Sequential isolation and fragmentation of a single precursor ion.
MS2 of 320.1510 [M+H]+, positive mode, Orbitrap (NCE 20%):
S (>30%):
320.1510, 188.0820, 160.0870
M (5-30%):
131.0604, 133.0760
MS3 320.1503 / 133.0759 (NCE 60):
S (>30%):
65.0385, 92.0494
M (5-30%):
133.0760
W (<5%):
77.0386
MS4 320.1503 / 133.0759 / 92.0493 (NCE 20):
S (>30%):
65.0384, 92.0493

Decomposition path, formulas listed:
C18H18N5O+, minus C10H9N3O gives C8H9N2+, minus C2H3N gives C6H6N+
Neutral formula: C18H17N5O. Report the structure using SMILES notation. Cc1nc2ccccc2n1Cc1nc2ccccc2n1CC(N)=O.
